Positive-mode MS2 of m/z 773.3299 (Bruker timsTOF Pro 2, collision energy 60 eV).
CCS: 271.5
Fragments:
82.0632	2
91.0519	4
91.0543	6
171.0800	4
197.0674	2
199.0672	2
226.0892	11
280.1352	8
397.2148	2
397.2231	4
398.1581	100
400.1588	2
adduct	[2M+Na]+
precursor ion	C42H42N10NaO4+
formula	C21H21N5O2
groups	amide, methoxy, benzene ring, pyrazole
smiles	COc1ccc2cc(CNC(=O)c3cn(C)nc3-c3cnn(C)c3)ccc2c1
